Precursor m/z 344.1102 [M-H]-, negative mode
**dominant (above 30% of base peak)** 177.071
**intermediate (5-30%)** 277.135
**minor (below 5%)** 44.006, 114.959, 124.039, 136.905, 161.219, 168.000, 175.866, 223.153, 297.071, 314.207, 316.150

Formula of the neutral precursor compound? C14H23N3O3S2
Structure, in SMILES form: CC(Cc1cccs1)NC(=O)N1CCC(CS(N)(=O)=O)CC1
Instrument: Bruker timsTOF Pro 2
Energy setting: 40 eV
Collision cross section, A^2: 186.3
